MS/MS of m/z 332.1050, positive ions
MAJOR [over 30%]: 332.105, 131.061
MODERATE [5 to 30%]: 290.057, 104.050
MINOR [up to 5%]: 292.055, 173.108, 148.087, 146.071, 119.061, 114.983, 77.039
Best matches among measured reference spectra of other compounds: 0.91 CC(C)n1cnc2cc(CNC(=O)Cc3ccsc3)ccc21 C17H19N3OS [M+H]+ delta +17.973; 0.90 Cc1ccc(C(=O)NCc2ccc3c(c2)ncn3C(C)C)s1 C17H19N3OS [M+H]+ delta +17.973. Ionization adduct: [M+H]+. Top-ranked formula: C14H16F3N3OS. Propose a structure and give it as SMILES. C(NC(=O)CSC(F)(F)F)c1nc2ccccc2n1C(C)C. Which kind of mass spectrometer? Bruker timsTOF Pro 2. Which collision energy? stepped 20/40/60 eV. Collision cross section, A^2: 169.1.
